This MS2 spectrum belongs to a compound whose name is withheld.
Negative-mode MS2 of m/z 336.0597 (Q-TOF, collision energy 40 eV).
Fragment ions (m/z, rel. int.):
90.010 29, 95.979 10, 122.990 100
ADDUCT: [M-H]-
FRAGMENTS: 95.979 C3N2S-
FORMULA: C13H15N5O2S2
SMILES: c1(NS(=O)(=O)c2cn(CC3CC3)c(CC)n2)ncc(C#N)s1
